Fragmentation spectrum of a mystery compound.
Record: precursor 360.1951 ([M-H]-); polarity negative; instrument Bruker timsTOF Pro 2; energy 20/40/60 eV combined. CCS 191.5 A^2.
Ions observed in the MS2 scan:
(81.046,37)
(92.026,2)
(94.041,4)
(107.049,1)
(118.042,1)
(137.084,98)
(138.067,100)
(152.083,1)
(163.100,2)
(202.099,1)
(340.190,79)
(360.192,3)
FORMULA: C17H24FN7O
SMILES: CN(C)c1nccc(N2CC(F)CC2CN(C)C(=O)c2c[nH]c(C)n2)n1
